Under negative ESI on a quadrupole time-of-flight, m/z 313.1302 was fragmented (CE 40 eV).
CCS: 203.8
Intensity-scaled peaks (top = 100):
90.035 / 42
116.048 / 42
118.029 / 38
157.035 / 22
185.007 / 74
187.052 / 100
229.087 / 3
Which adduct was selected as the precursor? [M-H]-
Which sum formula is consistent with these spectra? C16H18N4O3
Annotation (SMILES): NC1(CNC(=O)c2cc(-c3ccc4c(c3)OCO4)[nH]n2)CCC1
Compound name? N-[(1-aminocyclobutyl)methyl]-5-(1,3-dioxaindan-5-yl)-1H-pyrazole-3-carboxamide
